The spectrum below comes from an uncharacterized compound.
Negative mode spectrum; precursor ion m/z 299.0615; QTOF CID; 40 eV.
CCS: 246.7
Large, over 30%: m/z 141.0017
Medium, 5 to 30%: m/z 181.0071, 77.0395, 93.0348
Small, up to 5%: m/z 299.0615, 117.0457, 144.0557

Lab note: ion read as [M-H]-, so M = 299.0615 + 1.0073 = 300.0688 Da.
The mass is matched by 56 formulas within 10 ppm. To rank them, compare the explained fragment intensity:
C14H12N4O2S +2.3 ppm, 100%
C9H7F3N8O -2.4 ppm, 100%
C11H10F6N2O -3.2 ppm, 100%
Explained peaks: C14H12N4O2S ties C9H7F3N8O. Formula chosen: C14H12N4O2S (+2.3 ppm, RDBE 11).
Fragments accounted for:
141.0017 C6H5O2S-, loss of C8H6N4
77.0395 C6H5-, loss of C8H6N4O2S
Substructure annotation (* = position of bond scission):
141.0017 *S(=O)(=O)c1ccccc1
The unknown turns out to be N-(1-phenyl-1H-1,2,4-triazol-3-yl)benzenesulfonamide; its formula is C14H12N4O2S and its SMILES is O=S(=O)(Nc1ncn(-c2ccccc2)n1)c1ccccc1.
